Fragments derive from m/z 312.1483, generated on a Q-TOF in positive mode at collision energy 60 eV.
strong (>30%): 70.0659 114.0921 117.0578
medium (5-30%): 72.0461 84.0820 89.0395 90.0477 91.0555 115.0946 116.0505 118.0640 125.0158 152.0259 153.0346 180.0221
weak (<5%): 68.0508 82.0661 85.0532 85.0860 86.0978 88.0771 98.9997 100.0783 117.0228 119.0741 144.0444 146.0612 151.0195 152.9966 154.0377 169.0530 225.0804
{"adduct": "[M+H]+", "formula": "C15H22ClN3O2", "fragments": "117.0578 C8H7N+, 114.0921 C6H12NO+, 84.0820 C5H10N+, 72.0461 C3H6NO+, 70.0659 C4H8N+", "groups": "amide, tertiary amine, aniline nitrogen, benzene ring, morpholine, aryl chloride", "smiles": "CN(C)C(=O)c1ccc(NCCN2CCOCC2)c(Cl)c1"}
